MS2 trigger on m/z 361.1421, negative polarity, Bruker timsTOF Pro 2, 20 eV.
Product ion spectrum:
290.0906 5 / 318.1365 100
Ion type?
[M-H]-
Candidate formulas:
C19H18N6O2 (+0.7 ppm), C13H23ClF4N4O (-0.8 ppm), C18H22F4O3 (-3.1 ppm), C16H28ClN2O3P (-8.9 ppm); 89 CHNOPSFCl formulas within 10 ppm
Give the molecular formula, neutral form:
C19H18N6O2
Which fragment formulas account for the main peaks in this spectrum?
318.1365 C18H16N5O-
Canonical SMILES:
NC(=O)Nc1ccc(C(=O)N2CC(n3cc(-c4ccccc4)nn3)C2)cc1
